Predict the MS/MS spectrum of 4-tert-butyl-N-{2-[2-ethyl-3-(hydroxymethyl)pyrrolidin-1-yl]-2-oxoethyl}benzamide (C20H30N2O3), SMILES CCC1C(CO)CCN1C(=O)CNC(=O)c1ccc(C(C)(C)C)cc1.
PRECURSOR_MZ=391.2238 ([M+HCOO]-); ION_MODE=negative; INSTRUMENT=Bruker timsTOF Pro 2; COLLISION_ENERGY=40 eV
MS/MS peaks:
S (above 30% of base peak): 216.1017 [C13H14NO2-]. M (5-30%): 172.1118 [C12H14N-],216.0960,233.1259,315.2054 [C19H27N2O2-],345.2083.
